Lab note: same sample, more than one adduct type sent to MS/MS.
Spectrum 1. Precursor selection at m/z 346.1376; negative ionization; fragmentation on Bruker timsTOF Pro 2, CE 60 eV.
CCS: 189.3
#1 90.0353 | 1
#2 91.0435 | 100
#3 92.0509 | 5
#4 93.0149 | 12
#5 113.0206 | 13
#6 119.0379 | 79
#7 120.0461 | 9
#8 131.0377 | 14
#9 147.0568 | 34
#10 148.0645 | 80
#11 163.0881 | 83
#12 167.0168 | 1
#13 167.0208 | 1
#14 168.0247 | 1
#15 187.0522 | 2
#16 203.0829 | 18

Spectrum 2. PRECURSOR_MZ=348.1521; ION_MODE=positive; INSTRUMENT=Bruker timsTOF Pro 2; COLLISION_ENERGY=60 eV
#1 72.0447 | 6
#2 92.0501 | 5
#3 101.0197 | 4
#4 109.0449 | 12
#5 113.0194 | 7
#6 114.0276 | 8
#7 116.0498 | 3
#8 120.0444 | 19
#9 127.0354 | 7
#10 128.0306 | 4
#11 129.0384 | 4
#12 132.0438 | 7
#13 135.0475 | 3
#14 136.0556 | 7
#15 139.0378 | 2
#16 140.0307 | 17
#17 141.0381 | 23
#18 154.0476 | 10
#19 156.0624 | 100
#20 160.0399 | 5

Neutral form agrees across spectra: 347.1449 from 346.1376 as [M-H]-, 347.1448 from 348.1521 as [M+H]+.
FORMULA	C18H19F2N3O2
FRAGMENTS	from the [M-H]- precursor, 203.0829 C11H11N2O2-, 163.0881 C9H11N2O-, 148.0645 C8H8N2O-, 147.0568 C8H7N2O-, 119.0379 C7H5NO-
NAME	4-{2-[(3,4-difluorophenyl)(methyl)amino]acetamido}-N,N-dimethylbenzamide
SMILES	c1(NC(=O)CN(C)c2ccc(F)c(F)c2)ccc(C(=O)N(C)C)cc1
